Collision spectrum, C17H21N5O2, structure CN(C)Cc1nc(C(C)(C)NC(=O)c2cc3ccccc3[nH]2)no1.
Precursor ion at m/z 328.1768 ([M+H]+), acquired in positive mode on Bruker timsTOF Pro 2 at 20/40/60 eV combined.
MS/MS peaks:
mz = np.array([89.039,116.050,118.066,144.045,201.102,328.177])
intensity = np.array([0.37,0.32,0.03,1.00,0.06,0.03])
